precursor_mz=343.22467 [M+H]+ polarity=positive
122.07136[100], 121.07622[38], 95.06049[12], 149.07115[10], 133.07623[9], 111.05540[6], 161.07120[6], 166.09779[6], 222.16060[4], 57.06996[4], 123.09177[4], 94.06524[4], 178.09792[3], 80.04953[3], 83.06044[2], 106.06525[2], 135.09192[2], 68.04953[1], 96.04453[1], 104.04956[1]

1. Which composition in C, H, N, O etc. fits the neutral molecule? C18H26N6O
2. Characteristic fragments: 57.06996 = butyl cation
3. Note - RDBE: 9
4. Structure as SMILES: Cc1cnc(NCC2CC(=O)N(C(C)(C)C)C2c2cnn(C)c2)nc1
5. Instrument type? Orbitrap ID-X
6. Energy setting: NCE 60%
